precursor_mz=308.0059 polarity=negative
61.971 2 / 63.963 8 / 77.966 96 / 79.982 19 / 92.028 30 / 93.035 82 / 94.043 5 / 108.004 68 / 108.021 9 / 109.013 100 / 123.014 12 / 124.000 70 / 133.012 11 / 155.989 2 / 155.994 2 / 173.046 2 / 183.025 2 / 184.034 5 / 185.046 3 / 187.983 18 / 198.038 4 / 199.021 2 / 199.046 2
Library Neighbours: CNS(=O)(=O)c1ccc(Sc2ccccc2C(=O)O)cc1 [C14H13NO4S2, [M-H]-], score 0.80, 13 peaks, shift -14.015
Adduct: [M-H]-
Candidate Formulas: C13H11NO4S2 (+0.7 ppm), C7H8ClF4N3O4 (-2.5 ppm), C14H4FN5OS (+3.6 ppm), C9H4F5N5S (+7.8 ppm); 68 CHNOPSFCl formulas within 10 ppm
Formula: C13H11NO4S2
Fragments: 109.013 C6H5S-; 93.035 C6H5O-; 77.966 NO2S-
Groups: carboxylic acid; sulfonamide; benzene ring
Smiles: NS(=O)(=O)c1ccc(Sc2ccccc2C(=O)O)cc1
Instrument: Bruker timsTOF Pro 2
Collision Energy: 60 eV
Ccs: 159.4
